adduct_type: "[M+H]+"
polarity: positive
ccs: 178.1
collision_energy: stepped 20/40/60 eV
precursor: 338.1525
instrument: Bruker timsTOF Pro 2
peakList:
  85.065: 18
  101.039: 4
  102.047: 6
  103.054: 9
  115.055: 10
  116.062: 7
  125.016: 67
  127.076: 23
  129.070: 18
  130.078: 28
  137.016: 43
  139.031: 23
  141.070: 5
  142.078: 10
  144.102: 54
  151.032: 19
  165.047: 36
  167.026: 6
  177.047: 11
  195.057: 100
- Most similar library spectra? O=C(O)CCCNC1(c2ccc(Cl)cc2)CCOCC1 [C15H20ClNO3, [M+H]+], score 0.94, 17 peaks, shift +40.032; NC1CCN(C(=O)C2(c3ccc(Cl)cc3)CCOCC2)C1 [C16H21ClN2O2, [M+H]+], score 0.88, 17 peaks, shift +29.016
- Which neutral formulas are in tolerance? C14H25F2N3S2 (-1.7 ppm), C18H24ClNO3 (+2.2 ppm), C14H17F2N7O (-3.1 ppm), C15H28ClNO3S (-7.8 ppm), C9H17F2N9O3 (+8.8 ppm); 49 CHNOPSFCl formulas within 10 ppm
- From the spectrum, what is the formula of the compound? C18H24ClNO3
- Fragmentation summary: 195.057 C11H12ClO+, 144.102 C7H14NO2+, 125.016 C7H6Cl+
- Key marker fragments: 125.016 = chlorobenzyl
- Common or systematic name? methyl 2-[1-({[4-(4-chlorophenyl)oxan-4-yl]amino}methyl)cyclopropyl]acetate
- Structure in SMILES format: COC(=O)CC1(CNC2(c3ccc(Cl)cc3)CCOCC2)CC1
